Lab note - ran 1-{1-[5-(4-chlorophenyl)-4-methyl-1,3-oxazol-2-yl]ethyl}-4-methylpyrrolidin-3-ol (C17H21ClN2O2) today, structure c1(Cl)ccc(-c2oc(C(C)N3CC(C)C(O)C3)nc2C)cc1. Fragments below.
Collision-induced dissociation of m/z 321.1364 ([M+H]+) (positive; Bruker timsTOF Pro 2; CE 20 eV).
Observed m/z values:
>30%: m/z 128.1074 [C7H14NO+] 220.0530 [C12H11ClNO+]
5-30%: m/z 102.0916 [C5H12NO+] 151.0311
<5%: m/z 321.1365 [C17H22ClN2O2+]
CCS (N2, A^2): 182.7
